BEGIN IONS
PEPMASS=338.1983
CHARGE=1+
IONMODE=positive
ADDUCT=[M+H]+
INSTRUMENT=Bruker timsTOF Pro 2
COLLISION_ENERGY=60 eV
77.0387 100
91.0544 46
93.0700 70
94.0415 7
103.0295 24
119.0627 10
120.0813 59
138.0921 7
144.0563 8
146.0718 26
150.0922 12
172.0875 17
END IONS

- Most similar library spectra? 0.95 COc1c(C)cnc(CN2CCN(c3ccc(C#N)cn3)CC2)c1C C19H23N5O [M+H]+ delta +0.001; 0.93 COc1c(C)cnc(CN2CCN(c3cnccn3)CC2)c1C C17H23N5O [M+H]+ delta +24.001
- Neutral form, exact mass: 337.1903
- Formula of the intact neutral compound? C19H23N5O
- Which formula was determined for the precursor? C19H24N5O+
- Formula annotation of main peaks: 172.0875 C10H10N3+, 150.0922 C9H12NO+, 146.0718 C8H8N3+, 144.0563 C8H6N3+, 138.0921 C8H12NO+, 120.0813 C8H10N+, 103.0295 C6H3N2+, 91.0544 C7H7+
- Structure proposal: COc1c(C)cnc(CN2CCN(c3cc(C#N)ccn3)CC2)c1C
